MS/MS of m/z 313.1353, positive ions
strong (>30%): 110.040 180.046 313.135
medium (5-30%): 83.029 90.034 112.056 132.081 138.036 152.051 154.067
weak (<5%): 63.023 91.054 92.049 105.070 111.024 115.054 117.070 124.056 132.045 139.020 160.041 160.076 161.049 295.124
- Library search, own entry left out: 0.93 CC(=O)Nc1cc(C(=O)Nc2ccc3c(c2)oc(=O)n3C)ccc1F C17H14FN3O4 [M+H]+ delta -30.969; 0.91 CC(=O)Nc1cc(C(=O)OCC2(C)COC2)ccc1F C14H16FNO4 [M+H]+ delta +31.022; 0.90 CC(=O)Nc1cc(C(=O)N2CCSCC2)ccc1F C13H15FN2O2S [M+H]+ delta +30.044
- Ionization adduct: [M+H]+
- Possible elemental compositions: C12H25ClN2O3S (+1.9 ppm), C18H17FN2O2 (+2.0 ppm), C8H18F2N8OS (-3.9 ppm), C12H19F3N2O4 (-5.3 ppm), C13H23F2O4P (-7.0 ppm); 39 CHNOPSFCl formulas within 10 ppm
- Molecular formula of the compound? C18H17FN2O2
- Major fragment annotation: 180.046 C9H7FNO2+; 138.036 C7H5FNO+; 110.040 C6H5FN+
- Report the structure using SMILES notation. CC(=O)Nc1cc(C(=O)Nc2ccc3c(c2)CCC3)ccc1F
- MS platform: Bruker timsTOF Pro 2
- Which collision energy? 20/40/60 eV combined
- Collision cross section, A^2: 178.7
